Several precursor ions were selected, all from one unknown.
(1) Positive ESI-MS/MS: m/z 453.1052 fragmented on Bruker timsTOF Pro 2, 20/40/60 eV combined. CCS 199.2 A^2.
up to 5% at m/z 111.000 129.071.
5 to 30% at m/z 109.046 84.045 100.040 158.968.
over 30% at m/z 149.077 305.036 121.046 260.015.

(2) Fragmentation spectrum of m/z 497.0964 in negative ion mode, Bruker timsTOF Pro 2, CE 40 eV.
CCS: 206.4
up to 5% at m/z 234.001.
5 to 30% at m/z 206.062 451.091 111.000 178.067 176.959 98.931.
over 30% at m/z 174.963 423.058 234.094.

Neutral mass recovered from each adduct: 452.0979 from 453.1052 as [M+H]+, 452.0982 from 497.0964 as [M+HCOO]-.
{"formula": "C21H22ClFN2O4S", "fragments": "from the [M+HCOO]- precursor, 451.091 C21H21ClFN2O4S-, 234.094 C13H13FNO2-, 206.062 C11H9FNO2-, 178.067 C10H9FNO-, 174.963 C6H4ClO2S-", "smiles": "O=C(NC1(c2ccc(F)cc2)CCC1)C1CN(S(=O)(=O)c2ccccc2Cl)CCO1", "name": "4-(2-chlorobenzenesulfonyl)-N-[1-(4-fluorophenyl)cyclobutyl]morpholine-2-carboxamide"}
